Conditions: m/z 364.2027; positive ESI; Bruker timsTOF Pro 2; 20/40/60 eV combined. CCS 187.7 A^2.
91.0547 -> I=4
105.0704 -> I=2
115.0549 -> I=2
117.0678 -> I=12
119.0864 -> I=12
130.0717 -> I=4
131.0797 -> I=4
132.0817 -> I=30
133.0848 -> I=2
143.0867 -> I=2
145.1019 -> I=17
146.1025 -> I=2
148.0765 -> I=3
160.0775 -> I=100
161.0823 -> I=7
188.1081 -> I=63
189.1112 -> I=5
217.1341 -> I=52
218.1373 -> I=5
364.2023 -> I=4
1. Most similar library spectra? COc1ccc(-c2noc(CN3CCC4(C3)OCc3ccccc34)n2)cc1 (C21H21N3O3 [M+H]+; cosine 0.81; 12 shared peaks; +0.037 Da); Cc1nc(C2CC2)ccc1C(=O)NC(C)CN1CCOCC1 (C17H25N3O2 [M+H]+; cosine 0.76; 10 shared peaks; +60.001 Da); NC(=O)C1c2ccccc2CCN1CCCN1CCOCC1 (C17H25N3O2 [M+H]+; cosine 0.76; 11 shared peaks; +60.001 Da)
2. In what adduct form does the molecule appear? [M+H]+
3. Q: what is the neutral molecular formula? C22H25N3O2
4. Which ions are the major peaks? 217.1341 C13H17N2O+, 188.1081 C12H14NO+, 160.0775 C10H10NO+, 145.1019 C11H13+, 132.0817 C9H10N+, 119.0864 C9H11+, 91.0547 C7H7+
5. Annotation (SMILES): CN1C(=O)Cc2cc(CNC(=O)N3CCCc4ccccc4CC3)ccc21
